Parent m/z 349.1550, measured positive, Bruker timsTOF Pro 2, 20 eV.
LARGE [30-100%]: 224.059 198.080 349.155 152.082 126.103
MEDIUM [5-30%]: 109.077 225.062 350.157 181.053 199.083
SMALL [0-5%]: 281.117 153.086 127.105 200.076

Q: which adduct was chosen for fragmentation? [M+H]+. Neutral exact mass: 348.1465. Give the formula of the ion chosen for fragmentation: C16H22ClN6O+. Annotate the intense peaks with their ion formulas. 224.059 C10H11ClN3O+, 198.080 C9H13ClN3+, 152.082 C7H10N3O+. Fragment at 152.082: C7H10N3O+. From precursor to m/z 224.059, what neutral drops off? C6H11N3. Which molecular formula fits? C16H21ClN6O. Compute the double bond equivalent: 9. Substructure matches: aniline nitrogen; urea; pyridine; pyrrolidine; pyrazole; aryl chloride. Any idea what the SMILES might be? O=C(NCCCn1cccn1)NC1CCN(c2ncccc2Cl)C1.
